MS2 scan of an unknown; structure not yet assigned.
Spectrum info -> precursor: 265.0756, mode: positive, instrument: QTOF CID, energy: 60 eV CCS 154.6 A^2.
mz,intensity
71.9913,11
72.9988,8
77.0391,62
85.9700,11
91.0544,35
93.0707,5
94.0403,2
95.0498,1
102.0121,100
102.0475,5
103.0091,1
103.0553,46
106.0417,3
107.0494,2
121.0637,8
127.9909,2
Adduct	[M+H]+
Formula	C11H12N4O2S
Smiles	O=C(NCCc1cccc(O)c1)Nc1cnns1
Name	1-[2-(3-hydroxyphenyl)ethyl]-3-(1,2,3-thiadiazol-5-yl)urea
